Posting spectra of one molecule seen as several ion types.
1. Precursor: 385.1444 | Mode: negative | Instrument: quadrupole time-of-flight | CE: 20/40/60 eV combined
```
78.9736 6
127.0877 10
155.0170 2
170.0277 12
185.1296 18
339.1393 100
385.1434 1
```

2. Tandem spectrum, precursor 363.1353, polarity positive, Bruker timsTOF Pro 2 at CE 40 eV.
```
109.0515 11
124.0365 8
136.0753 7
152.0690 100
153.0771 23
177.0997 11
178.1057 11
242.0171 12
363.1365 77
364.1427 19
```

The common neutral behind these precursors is 340.1462 from 385.1444 as [M+HCOO]-, 340.1461 from 363.1353 as [M+Na]+.
Formula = C16H24N2O4S
Fragments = from the [M+HCOO]- precursor, 339.1393 C16H23N2O4S-, 185.1296 C9H17N2O2-, 170.0277 C7H8NO2S-, 127.0877 C6H11N2O-, 78.9736 HNO2S-
Smiles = O=C(NCCCO)C1CCN(S(=O)(=O)Cc2ccccc2)CC1
